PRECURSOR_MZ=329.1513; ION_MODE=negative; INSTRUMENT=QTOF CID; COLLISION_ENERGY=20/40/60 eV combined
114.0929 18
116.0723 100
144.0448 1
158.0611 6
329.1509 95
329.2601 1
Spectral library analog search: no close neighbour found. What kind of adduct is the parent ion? [M-H]-. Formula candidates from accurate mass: C11H19F5N6 (-1.7 ppm), C18H22N2O4 (+1.9 ppm), C14H28ClFO5 (-7.1 ppm); 47 CHNOPSFCl formulas within 10 ppm. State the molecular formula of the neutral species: C18H22N2O4. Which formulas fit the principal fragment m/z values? 158.0611 C10H8NO-, 116.0723 C5H10NO2-, 114.0929 C6H12NO-. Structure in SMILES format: CC(C)C(NC(=O)CCCc1ncc(-c2ccccc2)o1)C(=O)O. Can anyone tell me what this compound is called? 3-methyl-2-[4-(5-phenyl-1,3-oxazol-2-yl)butanamido]butanoic acid.
